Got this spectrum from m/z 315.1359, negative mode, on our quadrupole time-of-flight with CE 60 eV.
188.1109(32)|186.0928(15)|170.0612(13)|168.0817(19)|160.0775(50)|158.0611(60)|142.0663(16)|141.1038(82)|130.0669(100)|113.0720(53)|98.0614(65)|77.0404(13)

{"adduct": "[M-H]-", "formula": "C17H20N2O4", "precursor_ion": "C17H19N2O4-", "fragments": "158.0611 C10H8NO-, 130.0669 C9H8N-, 98.0614 C5H8NO-", "smiles": "O=C(O)C(=O)N1CCN(C(=O)C2(c3ccccc3)CCC2)CC1"}
